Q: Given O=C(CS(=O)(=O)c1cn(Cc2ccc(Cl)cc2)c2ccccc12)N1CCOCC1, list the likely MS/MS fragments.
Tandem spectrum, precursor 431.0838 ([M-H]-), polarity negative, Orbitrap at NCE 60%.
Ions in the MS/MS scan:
m/z (Th)	abundance
63.9620	0.24
78.9853	0.43
218.9987	1.00
